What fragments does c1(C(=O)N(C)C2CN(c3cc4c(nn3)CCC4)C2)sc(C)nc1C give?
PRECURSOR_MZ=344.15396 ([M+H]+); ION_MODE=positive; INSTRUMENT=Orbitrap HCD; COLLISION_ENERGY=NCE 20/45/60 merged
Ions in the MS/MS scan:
m/z 344.15377/100 C17H22N5OS+; 174.10255/76 C10H12N3+; 140.01623/15 C6H6NOS+; 112.02120/8 C5H6NS+; 146.07104/7 C8H8N3+; 148.08669/5 C8H10N3+; 119.06006/4 C7H7N2+; 303.12828/3; 153.04784/3 C7H9N2S+; 147.09139/3 C9H11N2+; 92.04908/3; 70.99464/2.
